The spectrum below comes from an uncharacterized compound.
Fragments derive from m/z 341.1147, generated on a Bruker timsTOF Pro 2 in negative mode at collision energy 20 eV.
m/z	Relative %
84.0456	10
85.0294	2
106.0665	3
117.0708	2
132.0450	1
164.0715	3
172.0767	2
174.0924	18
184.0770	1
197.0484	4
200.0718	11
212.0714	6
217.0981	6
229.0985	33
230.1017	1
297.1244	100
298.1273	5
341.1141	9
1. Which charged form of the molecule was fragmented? [M-H]-
2. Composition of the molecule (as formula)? C18H18N2O5
3. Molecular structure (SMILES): CN(C(=O)C1CC1)c1ccccc1C(=O)NCc1ccc(C(=O)O)o1
